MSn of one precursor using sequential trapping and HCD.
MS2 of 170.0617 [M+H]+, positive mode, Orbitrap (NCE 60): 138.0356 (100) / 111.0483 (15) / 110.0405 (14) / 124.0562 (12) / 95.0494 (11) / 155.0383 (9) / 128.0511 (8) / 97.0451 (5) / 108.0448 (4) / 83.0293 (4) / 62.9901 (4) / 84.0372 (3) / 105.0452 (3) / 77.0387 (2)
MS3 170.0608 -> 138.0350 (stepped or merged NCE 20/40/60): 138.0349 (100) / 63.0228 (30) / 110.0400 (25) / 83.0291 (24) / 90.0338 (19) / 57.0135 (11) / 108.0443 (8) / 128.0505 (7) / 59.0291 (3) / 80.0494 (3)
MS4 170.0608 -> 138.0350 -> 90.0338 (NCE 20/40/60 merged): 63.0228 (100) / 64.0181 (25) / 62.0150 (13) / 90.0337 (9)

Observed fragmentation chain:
C8H9FNO2+ -(CH4O)-> C7H5FNO+ -(CHFO)-> C6H4N+
Q: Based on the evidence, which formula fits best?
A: C8H8FNO2
Q: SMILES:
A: CNc1ccc(C(=O)O)cc1F
